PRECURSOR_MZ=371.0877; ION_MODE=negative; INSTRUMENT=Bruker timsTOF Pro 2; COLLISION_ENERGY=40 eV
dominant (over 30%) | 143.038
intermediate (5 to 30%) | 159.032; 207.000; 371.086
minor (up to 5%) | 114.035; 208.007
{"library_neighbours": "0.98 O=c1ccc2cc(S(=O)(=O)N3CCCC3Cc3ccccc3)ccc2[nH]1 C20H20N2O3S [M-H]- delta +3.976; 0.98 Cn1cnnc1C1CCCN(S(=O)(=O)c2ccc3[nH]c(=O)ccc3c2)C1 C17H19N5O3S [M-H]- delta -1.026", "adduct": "[M-H]-", "candidate_formulas": "C19H17FN2O3S (+1.6 ppm), C27H16S (-6.2 ppm), C13H17ClF4N4O2 (-7.1 ppm); 146 CHNOPSFCl formulas within 10 ppm", "formula": "C19H17FN2O3S", "precursor_ion": "C19H16FN2O3S-", "rdbe": "12", "groups": "sulfonamide; benzene ring; pyridine; aryl fluoride", "smiles": "Cc1cc(F)cc2c1CN(S(=O)(=O)c1ccc3[nH]c(=O)ccc3c1)CC2"}
